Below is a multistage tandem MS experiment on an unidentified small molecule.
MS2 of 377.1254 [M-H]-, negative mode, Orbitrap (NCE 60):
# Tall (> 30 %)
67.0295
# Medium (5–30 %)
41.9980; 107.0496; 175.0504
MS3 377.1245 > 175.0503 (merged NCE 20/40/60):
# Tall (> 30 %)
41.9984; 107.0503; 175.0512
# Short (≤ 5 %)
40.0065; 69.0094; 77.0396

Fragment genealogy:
C20H17N4O4- -(C11H10N2O2)-> C9H7N2O2-
{"formula": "C20H18N4O4", "smiles": "O=C(N=C(NC(=O)OCc1ccccc1)n1cccn1)OCc1ccccc1"}
